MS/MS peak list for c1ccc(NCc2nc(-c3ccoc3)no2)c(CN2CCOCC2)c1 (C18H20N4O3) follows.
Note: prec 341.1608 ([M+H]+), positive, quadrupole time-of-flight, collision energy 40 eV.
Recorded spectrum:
91.0547 280 C7H7+
118.0659 999 C8H8N+
156.0819 57 C11H10N+
169.0771 97
197.0719 65
198.1036 286 C12H12N3+
224.0827 148 C13H10N3O+
226.0984 182 C13H12N3O+
